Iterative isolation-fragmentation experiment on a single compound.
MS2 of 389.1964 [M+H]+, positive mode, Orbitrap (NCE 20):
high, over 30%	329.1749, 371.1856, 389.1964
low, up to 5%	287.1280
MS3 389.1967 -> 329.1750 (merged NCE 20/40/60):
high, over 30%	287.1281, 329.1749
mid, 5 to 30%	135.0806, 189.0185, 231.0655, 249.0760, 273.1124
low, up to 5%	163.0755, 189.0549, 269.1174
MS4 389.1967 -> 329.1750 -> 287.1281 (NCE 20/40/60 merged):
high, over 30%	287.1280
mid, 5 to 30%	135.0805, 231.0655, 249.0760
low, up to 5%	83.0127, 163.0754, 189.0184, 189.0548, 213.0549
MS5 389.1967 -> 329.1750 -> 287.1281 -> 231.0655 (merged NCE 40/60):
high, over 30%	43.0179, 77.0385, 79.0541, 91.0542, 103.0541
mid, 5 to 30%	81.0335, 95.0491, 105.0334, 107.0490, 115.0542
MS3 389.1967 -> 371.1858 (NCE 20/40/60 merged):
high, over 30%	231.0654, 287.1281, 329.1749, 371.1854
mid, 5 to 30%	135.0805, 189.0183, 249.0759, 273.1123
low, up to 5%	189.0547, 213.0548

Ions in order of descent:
C22H29O6+ -(C2H4O2)-> C20H25O4+ -(C3H6)-> C17H19O4+ -(C4H8)-> C13H11O4+
C22H29O6+ -(H2O)-> C22H27O5+
formula: C22H28O6
smiles: CCCC(CC(=O)O)c1c(O)c2c(c3c1OC(C)(C)C=C3)OC(C)C(C)C2=O
name: Calolongic acid
